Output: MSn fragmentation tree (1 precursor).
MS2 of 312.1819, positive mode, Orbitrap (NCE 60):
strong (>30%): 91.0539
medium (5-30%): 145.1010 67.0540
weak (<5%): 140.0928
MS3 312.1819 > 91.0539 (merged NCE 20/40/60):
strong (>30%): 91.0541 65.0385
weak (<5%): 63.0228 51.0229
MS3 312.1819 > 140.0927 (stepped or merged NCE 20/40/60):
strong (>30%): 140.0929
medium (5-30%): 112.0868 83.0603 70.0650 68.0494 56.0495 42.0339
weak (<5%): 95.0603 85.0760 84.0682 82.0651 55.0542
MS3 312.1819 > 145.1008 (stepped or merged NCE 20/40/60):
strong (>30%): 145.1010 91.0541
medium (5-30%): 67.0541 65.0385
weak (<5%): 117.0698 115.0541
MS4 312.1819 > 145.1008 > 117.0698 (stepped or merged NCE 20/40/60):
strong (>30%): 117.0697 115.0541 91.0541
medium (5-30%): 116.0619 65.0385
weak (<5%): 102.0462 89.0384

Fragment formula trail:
C17H22N5O+ -(C10H15N5O)-> C7H7+
C17H22N5O+ -(C12H12O)-> C5H10N5+
C17H22N5O+ -(C6H9N5O)-> C11H13+ -(C2H4)-> C9H9+
Q: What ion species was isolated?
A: [M+H]+
Q: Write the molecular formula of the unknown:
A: C17H21N5O
Q: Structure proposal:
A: C1CCCC1(C(=O)N1CCC(c2nn[nH]n2)C1)c1ccccc1
